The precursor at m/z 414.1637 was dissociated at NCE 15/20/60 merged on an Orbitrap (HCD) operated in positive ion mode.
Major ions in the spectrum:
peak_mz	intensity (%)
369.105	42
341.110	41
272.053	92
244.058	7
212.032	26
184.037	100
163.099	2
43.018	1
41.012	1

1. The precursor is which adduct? [M+H]+
2. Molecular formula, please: C19H22F3N3O4
3. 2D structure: C(C(=O)N(C)C)N(CCOC)C(=O)c1nc(-c2cccc(C(F)(F)F)c2)oc1C
